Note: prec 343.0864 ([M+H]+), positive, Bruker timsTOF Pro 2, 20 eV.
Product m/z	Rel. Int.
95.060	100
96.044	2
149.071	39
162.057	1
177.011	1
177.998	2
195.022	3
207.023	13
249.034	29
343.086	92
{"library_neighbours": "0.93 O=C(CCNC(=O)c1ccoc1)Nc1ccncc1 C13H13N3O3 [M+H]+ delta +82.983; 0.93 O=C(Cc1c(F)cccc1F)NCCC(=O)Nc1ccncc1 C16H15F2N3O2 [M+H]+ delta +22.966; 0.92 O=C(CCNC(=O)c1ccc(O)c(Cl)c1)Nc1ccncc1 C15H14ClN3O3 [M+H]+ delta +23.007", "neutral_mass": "342.0787", "candidate_formulas": "C16H14N4O3S (+1.4 ppm), C8H10F4N8O3 (-6.1 ppm), C18H12F2N2O3 (-7.2 ppm); 104 CHNOPSFCl formulas within 10 ppm", "formula": "C16H14N4O3S", "smiles": "O=C(CCNC(=O)c1csc(-c2ccoc2)n1)Nc1ccncc1"}
